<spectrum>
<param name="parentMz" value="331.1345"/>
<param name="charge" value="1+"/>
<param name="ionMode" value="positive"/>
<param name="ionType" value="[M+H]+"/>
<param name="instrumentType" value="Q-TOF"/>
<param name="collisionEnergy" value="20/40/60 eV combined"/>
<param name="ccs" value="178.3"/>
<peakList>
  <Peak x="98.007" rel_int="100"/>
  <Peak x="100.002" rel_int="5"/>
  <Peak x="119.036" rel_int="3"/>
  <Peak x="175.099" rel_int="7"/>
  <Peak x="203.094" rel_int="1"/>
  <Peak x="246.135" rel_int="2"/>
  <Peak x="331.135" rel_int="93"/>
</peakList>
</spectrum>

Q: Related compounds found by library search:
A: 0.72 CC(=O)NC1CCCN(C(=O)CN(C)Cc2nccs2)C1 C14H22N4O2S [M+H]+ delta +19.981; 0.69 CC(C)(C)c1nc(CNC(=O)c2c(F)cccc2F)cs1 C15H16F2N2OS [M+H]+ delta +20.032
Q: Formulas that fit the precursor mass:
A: C9H17F3N6O4 (+2.7 ppm), C15H18N6OS (+2.9 ppm), C14H29Cl2O2P (-3.0 ppm), C9H21Cl2FN8 (+6.7 ppm); 62 CHNOPSFCl formulas within 10 ppm
Q: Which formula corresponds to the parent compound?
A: C15H18N6OS
Q: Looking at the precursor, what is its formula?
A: C15H19N6OS+
Q: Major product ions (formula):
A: 175.099 C9H11N4+; 98.007 C4H4NS+
Q: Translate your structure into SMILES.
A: CN(Cc1nccs1)C(=O)c1cc(C(C)(C)C)n2ncnc2n1
Q: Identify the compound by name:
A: 7-tert-butyl-N-methyl-N-[(1,3-thiazol-2-yl)methyl]-[1,2,4]triazolo[1,5-a]pyrimidine-5-carboxamide
